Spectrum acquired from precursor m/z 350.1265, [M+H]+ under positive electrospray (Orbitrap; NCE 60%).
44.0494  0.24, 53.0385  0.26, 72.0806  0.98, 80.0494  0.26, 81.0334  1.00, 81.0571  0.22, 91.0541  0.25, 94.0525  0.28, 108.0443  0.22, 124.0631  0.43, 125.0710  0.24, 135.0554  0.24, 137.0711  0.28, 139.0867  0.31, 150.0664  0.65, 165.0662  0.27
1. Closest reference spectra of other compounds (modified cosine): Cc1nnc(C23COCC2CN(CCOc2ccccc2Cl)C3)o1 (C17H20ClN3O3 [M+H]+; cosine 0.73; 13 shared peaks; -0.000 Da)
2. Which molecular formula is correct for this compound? C17H20ClN3O3
3. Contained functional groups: tertiary amine, benzene ring, pyrrolidine, aryl chloride
4. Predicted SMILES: C1N(CCOc2ccc(Cl)cc2)CC2COCC12c1nnc(C)o1
